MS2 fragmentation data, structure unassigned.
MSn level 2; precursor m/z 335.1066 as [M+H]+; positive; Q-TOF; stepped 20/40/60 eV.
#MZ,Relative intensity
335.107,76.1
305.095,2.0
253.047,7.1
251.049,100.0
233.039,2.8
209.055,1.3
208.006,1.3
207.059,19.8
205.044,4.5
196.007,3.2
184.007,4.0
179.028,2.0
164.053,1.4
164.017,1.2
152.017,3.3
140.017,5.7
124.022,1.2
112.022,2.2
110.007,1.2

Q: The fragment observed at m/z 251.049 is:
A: C11H11N2O3S+
Q: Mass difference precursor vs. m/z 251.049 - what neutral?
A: C5H8O
Q: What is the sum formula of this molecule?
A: C16H18N2O4S
Q: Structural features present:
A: ester; thiophene; pyrimidine
Q: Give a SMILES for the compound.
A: Cc1c(C(=O)OCC2(C)COC2)sc2nc3n(c(=O)c12)CCC3
